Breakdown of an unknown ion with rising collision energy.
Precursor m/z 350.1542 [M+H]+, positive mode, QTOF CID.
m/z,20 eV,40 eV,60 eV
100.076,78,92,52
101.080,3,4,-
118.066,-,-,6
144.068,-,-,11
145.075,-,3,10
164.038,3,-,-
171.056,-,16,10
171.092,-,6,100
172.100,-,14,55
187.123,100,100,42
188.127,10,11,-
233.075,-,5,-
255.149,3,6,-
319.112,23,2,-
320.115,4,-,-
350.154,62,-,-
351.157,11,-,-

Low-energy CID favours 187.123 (C12H15N2+), whereas high-energy CID favours 171.092 (C11H11N2+).
Write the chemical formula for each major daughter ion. 319.112 C16H19N2O3S+; 187.123 C12H15N2+; 172.100 C11H12N2+; 171.092 C11H11N2+; 144.068 C9H8N2+; 100.076 C5H10NO+. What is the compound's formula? C17H23N3O3S. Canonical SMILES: CNC(=O)CCCS(=O)(=O)c1nccn1-c1ccc(C(C)C)cc1. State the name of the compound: N-methyl-4-({1-[4-(propan-2-yl)phenyl]-1H-imidazol-2-yl}sulfonyl)butanamide.
